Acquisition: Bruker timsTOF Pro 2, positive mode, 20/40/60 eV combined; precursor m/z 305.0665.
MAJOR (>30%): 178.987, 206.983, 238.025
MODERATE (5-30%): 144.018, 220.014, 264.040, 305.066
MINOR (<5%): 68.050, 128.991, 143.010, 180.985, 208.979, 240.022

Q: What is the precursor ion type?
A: [M+H]+
Q: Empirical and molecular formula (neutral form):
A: C13H12ClF3N2O
Q: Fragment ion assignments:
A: 264.040 C11H10ClF3NO+; 238.025 C9H8ClF3NO+; 220.014 C9H6ClF3N+; 206.983 C8H3ClF3O+; 178.987 C7H3ClF3+; 144.018 C7H3F3+; 68.050 C4H6N+
Q: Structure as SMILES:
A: CC(CC#N)N(C)C(=O)c1cc(Cl)cc(C(F)(F)F)c1
